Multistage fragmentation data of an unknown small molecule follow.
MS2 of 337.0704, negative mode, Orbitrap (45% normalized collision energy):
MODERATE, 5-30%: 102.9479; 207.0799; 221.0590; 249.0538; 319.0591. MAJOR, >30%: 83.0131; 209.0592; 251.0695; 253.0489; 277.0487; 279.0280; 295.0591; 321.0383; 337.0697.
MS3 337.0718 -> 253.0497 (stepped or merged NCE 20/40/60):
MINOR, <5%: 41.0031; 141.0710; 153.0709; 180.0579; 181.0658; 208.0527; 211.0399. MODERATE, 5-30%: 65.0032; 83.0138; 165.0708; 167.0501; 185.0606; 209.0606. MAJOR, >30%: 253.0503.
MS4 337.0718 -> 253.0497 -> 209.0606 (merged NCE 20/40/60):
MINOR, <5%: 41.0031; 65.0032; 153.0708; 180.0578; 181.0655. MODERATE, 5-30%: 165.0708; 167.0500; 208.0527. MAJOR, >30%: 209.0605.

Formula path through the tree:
C19H13O6- -(C4H4O2)-> C15H9O4- -(CO2)-> C14H9O2-
{"adduct": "[M-H]-", "formula": "C19H14O6", "class": "Neoflavones", "name": "6,8-diacetyl-5,7-dihydroxy-4-phenyl-2H-chromen-2-one", "smiles": "CC(=O)c1c(O)c(C(C)=O)c2oc(=O)cc(-c3ccccc3)c2c1O"}
